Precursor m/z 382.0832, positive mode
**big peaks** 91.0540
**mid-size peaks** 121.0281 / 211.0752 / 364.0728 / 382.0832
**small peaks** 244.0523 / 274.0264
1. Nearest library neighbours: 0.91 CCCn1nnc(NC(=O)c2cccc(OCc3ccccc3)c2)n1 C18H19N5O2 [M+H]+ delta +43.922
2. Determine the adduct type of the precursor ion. [M+H]+
3. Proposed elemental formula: C21H16ClNO4
4. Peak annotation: 364.0728 C21H15ClNO3+; 121.0281 C7H5O2+; 91.0540 C7H7+
5. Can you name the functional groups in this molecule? carboxylic acid; amide; benzene ring; aryl chloride
6. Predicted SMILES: O=C(Nc1ccc(Cl)c(C(=O)O)c1)c1ccc(OCc2ccccc2)cc1
7. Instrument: Orbitrap ID-X
8. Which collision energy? NCE 20
